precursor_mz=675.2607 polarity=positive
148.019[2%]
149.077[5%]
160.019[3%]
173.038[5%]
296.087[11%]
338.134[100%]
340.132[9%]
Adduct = [2M+H]+
Formula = C16H20FN3O2S
Fragments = 296.087 C13H15FN3O2S+
Groups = sulfonamide; benzene ring; pyrrolidine; imidazole; aryl fluoride
Name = 4-{[3-(3-fluorophenyl)pyrrolidin-1-yl]sulfonyl}-1-(propan-2-yl)-1H-imidazole
Smiles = CC(C)n1cnc(S(=O)(=O)N2CCC(c3cccc(F)c3)C2)c1
Instrument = Bruker timsTOF Pro 2
Collision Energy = 20/40/60 eV combined
Ccs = 242.0
